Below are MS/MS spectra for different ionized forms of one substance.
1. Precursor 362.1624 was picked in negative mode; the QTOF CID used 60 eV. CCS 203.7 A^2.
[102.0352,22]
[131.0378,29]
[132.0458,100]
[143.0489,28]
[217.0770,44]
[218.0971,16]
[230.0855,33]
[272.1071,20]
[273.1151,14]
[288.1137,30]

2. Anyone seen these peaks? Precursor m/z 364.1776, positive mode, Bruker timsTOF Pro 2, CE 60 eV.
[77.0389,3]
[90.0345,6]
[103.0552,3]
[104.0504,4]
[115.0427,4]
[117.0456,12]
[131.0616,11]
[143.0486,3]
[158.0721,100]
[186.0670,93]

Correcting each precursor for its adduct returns 363.1697 from 362.1624 as [M-H]-, 363.1703 from 364.1776 as [M+H]+.
{"formula": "C20H21N5O2", "fragments": "from the [M-H]- precursor, 273.1151 C17H13N4-; 217.0770 C15H9N2-; 143.0489 C10H7O-; 132.0458 C8H6NO-; 102.0352 C7H4N-", "smiles": "CCNC(=O)c1ccc(C)c(NC(=O)c2ccc(-c3ncn(C)n3)cc2)c1", "name": "N-ethyl-4-methyl-3-[4-(1-methyl-1H-1,2,4-triazol-3-yl)benzamido]benzamide"}
